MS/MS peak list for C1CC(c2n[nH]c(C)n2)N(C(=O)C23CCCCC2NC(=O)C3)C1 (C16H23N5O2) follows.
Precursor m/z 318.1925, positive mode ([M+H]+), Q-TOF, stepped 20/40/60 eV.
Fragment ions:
67.055 2 C5H7+
70.066 3 C4H8N+
77.039 3 C6H5+
78.035 2 C5H4N+
79.055 2 C6H7+
84.056 5 C3H6N3+
91.055 3 C7H7+
93.070 4 C7H9+
95.086 24 C7H11+
121.065 7 C8H9O+
136.087 28 C7H10N3+
138.092 30 C8H12NO+
153.114 6 C7H13N4+
301.166 7 C16H21N4O2+
318.193 100 C16H24N5O2+
